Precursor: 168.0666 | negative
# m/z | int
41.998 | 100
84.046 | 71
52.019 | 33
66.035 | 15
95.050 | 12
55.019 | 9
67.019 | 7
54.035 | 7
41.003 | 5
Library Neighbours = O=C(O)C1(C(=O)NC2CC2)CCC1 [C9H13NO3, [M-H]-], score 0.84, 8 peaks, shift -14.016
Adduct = [M-H]-
Neutral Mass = 169.0739
Formula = C8H11NO3
Precursor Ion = C8H10NO3-
Diagnostic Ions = 41.998 = cyanate
Groups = carboxylic acid, amide
Smiles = O=C(O)C1(C(=O)NC2CC2)CC1
Name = 1-(cyclopropylcarbamoyl)cyclopropane-1-carboxylic acid
Instrument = Orbitrap ID-X
Collision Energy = 60% (normalized)
